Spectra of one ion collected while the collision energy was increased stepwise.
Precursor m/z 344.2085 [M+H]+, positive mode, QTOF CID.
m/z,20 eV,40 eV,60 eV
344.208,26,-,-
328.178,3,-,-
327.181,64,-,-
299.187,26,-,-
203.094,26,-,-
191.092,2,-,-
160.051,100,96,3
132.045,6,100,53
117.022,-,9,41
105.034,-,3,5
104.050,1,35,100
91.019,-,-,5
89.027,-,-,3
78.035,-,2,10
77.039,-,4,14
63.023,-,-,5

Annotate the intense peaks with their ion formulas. 327.181 C18H23N4O2+, 299.187 C17H23N4O+, 203.094 C10H11N4O+, 160.051 C8H6N3O+, 77.039 C6H5+
Formula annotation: C18H25N5O2
Write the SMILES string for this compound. Cn1nnc2cc(C(=O)N(CCC3CCCCC3)CC(N)=O)ccc21
